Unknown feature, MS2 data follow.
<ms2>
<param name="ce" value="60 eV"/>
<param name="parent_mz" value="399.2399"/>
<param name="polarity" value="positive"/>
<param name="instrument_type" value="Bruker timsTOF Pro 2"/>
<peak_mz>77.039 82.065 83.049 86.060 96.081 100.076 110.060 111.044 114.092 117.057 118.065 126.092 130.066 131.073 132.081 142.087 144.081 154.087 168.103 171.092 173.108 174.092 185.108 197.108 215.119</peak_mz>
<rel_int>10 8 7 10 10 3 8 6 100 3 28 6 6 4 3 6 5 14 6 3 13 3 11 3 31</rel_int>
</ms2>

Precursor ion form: [M+H]+
Give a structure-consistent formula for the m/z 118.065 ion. C8H8N+
Any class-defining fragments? 77.039 = phenyl
What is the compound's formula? C22H30N4O3
Determine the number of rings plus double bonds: 10
Elucidated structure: CNC(=O)CCCCC(=O)N1CCOCC1c1c(C)nn(-c2ccccc2)c1C
